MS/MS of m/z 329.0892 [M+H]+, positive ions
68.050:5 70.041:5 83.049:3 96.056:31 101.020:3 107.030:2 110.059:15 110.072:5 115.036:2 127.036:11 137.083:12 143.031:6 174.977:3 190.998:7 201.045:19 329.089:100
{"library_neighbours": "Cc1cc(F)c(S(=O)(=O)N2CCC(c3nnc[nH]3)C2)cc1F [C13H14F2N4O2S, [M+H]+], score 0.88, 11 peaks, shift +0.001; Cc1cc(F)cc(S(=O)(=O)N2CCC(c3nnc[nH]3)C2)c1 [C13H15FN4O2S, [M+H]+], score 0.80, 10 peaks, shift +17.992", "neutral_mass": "328.0806", "formula": "C13H14F2N4O2S", "fragments": "201.045 C6H9N4O2S+, 190.998 C7H5F2O2S+, 127.036 C7H5F2+, 70.041 C2H4N3+, 68.050 C4H6N+", "smiles": "Cc1cc(S(=O)(=O)N2CCC(c3nnc[nH]3)C2)c(F)cc1F", "instrument": "Bruker timsTOF Pro 2", "collision_energy": "20/40/60 eV combined", "ccs": "172.7"}
